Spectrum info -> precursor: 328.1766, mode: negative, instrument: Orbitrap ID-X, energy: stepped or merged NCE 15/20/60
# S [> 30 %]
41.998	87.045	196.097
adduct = [M-H]-
neutral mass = 329.1838
candidate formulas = C16H27NO6 (+0.1 ppm), C13H28FNO7 (-3.4 ppm), C17H28FNO2S (+4.2 ppm); 16 CHNOPSFCl formulas within 5 ppm
formula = C16H27NO6
fragments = 196.097 C10H14NO3-, 87.045 C4H7O2-, 41.998 CNO-
name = Gabapentin enacarbil
smiles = CC(OC(=O)NCC1(CC(=O)O)CCCCC1)OC(=O)C(C)C
